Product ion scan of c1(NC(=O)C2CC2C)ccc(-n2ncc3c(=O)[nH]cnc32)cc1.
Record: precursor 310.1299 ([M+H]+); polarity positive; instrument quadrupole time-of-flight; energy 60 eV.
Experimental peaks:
strong (>30%): 83.049 129.045 144.056 146.071 156.057 171.067 173.082
medium (5-30%): 105.045 107.061 117.046 119.036 131.062 172.050 172.075 184.051 199.062
Ion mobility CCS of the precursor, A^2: 181.6
